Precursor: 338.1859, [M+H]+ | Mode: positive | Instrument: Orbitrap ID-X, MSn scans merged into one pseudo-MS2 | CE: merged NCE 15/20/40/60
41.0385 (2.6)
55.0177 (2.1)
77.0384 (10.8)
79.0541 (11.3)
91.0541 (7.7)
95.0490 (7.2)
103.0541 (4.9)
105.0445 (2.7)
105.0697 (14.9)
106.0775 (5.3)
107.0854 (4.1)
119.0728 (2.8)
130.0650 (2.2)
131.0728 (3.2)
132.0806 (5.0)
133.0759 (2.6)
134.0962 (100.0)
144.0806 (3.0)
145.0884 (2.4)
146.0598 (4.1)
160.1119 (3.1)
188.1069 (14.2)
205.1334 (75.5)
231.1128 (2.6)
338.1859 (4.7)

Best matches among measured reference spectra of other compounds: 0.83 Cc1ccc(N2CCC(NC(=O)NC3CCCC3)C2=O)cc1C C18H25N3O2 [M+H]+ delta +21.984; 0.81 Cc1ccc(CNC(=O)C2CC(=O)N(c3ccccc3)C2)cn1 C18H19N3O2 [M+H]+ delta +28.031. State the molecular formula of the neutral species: C20H23N3O2. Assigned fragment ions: 205.1334 C12H17N2O+; 188.1069 C12H14NO+; 134.0962 C9H12N+; 106.0775 C8H10+; 105.0697 C8H9+; 91.0541 C7H7+; 79.0541 C6H7+; 77.0384 C6H5+. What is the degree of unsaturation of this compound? 11. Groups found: lactam, urea, benzene ring. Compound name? 3-[1-(3,4-DIMETHYLPHENYL)-2-OXOPYRROLIDIN-3-YL]-1-(2-METHYLPHENYL)UREA. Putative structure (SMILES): Cc1ccc(N2CCC(NC(=O)Nc3ccccc3C)C2=O)cc1C.
